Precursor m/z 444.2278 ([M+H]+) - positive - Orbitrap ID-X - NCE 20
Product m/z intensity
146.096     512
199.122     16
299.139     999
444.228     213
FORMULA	C27H29N3O3
FRAGMENTS	299.139 C17H19N2O3+, 146.096 C10H12N+
SMILES	O=C1Nc2ccccc2C1C1CCN(C(=O)C2CC(=O)N(c3ccc4c(c3)CCC4)C2)CC1
